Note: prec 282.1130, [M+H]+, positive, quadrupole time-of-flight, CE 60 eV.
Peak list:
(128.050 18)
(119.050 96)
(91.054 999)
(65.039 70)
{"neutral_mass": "281.1052", "candidate_formulas": "C17H15NO3 (+1.9 ppm), C9H16F5NO3 (+2.5 ppm), C12H15F4NO2 (+6.5 ppm), C10H12FN7O2 (+7.4 ppm), C10H20FN3OS2 (+9.0 ppm); 27 CHNOPSFCl formulas within 10 ppm", "formula": "C17H15NO3", "smiles": "Cc1ccccc1C(=O)N1CCc2cc(C(=O)O)ccc21"}
